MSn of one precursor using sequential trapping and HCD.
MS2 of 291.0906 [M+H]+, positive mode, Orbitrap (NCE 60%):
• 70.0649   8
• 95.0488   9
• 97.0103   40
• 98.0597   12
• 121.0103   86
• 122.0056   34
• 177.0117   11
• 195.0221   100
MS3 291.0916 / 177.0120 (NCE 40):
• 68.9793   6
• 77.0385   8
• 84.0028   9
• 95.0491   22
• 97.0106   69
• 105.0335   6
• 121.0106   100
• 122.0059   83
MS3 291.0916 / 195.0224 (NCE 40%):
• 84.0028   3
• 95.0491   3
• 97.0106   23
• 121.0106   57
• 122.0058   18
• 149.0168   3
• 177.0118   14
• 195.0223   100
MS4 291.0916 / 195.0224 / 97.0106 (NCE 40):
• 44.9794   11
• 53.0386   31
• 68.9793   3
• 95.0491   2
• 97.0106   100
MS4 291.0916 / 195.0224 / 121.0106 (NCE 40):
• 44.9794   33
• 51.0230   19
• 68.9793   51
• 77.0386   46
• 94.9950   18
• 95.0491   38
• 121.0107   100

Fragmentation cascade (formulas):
C13H15N4O2S+, minus C5H10N2O gives C8H5N2OS+
formula	C13H14N4O2S
smiles	NC(=O)C1CCN(C(=O)c2cc(-c3cccs3)[nH]n2)C1
name	1-[3-(thiophen-2-yl)-1H-pyrazole-5-carbonyl]pyrrolidine-3-carboxamide
